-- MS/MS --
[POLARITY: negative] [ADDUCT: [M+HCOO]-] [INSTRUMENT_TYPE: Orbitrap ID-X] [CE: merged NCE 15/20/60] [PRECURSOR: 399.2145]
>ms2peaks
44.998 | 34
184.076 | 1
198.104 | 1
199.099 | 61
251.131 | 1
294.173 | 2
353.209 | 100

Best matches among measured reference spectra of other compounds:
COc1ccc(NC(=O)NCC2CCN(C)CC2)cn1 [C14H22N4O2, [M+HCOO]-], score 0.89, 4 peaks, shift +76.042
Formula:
C19H26N6O
Can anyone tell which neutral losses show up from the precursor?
CH2O2 (formic acid from the adduct) to 353.209
Structural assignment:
C1CN(CC(=O)NC)CCC1Nc1cc(CC)nc(-c2ccncc2)n1
